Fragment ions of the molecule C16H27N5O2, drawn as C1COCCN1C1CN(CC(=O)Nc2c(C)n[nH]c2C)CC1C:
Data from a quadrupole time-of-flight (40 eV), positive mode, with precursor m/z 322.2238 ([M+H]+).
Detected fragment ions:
<pre>
(96.0814, 1.000) C6H10N+
(124.0877, 0.346) C6H10N3+
(128.0952, 0.236)
(235.1556, 0.158) C12H19N4O+
(193.1088, 0.146) C9H13N4O+
(181.1089, 0.119) C8H13N4O+
(98.0969, 0.117) C6H12N+
(122.0719, 0.101) C6H8N3+
(138.0669, 0.081) C6H8N3O+
(112.0874, 0.077) C5H10N3+
(84.0812, 0.074) C5H10N+
(100.0767, 0.073) C5H10NO+
(183.1491, 0.054) C10H19N2O+
(141.1035, 0.048) C7H13N2O+
(127.0879, 0.046) C6H11N2O+
(178.1352, 0.043) C10H16N3+
</pre>
